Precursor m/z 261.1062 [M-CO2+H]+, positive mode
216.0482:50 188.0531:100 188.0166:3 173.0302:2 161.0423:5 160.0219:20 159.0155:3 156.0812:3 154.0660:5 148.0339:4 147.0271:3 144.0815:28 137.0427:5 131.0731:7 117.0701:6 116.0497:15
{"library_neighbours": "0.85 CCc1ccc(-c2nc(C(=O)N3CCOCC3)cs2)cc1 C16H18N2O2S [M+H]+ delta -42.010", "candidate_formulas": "C9H22Cl2N4OS (-1.3 ppm), C15H16N2O3S (+1.9 ppm), C7H12F4N6O3 (-6.4 ppm), C15H16F4S (-7.0 ppm); 60 CHNOPSFCl formulas within 10 ppm", "formula": "C15H16N2O3S", "fragments": "216.0482 C12H10NOS+; 188.0531 C11H10NS+; 160.0219 C9H6NS+", "smiles": "c1sc(-c2ccc(CC)cc2)nc1C(=O)NCC(=O)OC", "instrument": "Bruker timsTOF Pro 2", "collision_energy": "40 eV", "ccs": "158.9"}
